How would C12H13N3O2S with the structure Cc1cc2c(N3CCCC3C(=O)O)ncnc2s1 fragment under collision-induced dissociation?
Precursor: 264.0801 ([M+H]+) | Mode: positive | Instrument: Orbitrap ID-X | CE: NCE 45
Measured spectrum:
m/z | 70.0650 | 151.0324 | 164.0403 | 166.0434 | 178.0434 | 190.0434 | 191.0512 | 218.0748 | 219.0825 | 220.0903 | 236.0854 | 264.0799
I | 5 | 14 | 10 | 9 | 36 | 5 | 17 | 23 | 5 | 100 | 5 | 41
label | C4H8N+ | C7H7N2S+ | - | C7H8N3S+ | C8H8N3S+ | C9H8N3S+ | C9H9N3S+ | C11H12N3S+ | C11H13N3S+ | C11H14N3S+ | C11H14N3OS+ | C12H14N3O2S+
